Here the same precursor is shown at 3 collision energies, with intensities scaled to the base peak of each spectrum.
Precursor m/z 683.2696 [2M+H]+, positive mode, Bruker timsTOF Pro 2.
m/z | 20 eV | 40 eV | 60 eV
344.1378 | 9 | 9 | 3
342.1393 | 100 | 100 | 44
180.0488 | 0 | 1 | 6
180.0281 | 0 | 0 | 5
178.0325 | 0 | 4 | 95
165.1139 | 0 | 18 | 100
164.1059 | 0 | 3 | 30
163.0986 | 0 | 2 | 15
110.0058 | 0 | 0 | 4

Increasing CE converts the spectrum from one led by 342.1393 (C17H20N5OS+) to one led by 165.1139 (C8H13N4+).
FRAGMENTS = 342.1393 C17H20N5OS+, 178.0325 C9H8NOS+, 165.1139 C8H13N4+, 163.0986 C8H11N4+
FORMULA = C17H19N5OS
SMILES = Cc1oc(-c2ccsc2)nc1CN1CCn2c(nnc2C2CC2)C1
